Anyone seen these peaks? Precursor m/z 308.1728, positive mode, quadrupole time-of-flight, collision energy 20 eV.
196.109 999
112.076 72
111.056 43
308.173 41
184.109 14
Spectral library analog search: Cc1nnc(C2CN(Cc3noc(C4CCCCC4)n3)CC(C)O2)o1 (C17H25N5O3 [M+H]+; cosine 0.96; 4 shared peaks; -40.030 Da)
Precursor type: [M+H]+
If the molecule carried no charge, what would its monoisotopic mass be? 307.1644
Formulas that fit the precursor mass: C11H22FN5O4 (-0.2 ppm), C13H26ClN3O3 (-2.4 ppm), C14H21N5O3 (+3.5 ppm), C9H21F4N5O2 (+7.8 ppm); 16 CHNOPSFCl formulas within 10 ppm
Which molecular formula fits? C14H21N5O3
Write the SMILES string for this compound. CCCc1nc(CN2CC(C)OC(c3nnc(C)o3)C2)no1
